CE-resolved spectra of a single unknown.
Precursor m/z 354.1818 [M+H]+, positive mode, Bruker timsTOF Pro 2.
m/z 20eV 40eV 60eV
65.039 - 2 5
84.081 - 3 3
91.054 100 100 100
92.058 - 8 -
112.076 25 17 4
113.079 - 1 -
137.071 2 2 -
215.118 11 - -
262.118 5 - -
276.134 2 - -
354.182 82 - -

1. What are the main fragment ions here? 215.118 C13H15N2O+, 112.076 C6H10NO+, 91.054 C7H7+
2. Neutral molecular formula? C20H23N3O3
3. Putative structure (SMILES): c1cnc(OCc2ccccc2)cc1CNC(=O)C1CCCC(=O)N1C
4. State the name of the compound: N-{[2-(benzyloxy)pyridin-4-yl]methyl}-1-methyl-6-oxopiperidine-2-carboxamide
